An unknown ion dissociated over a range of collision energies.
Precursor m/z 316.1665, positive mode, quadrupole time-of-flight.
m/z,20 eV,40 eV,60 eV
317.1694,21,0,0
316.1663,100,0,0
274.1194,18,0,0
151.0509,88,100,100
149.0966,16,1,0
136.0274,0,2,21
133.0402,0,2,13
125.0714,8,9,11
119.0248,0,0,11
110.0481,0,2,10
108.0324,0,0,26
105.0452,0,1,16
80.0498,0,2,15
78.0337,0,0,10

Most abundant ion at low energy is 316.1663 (C17H22N3O3+); at high energy it is 151.0509 (C7H7N2O2+).
{"adduct": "[M+H]+", "fragments": "274.1194 C14H16N3O3+, 151.0509 C7H7N2O2+, 149.0966 C10H13O+, 136.0274 C6H4N2O2+, 133.0402 C7H5N2O+, 125.0714 C6H9N2O+, 119.0248 C6H3N2O+, 110.0481 C5H6N2O+", "formula": "C17H21N3O3", "smiles": "CC(C)Oc1cccc(CNC(=O)Nc2ccc(=O)n(C)c2)c1"}
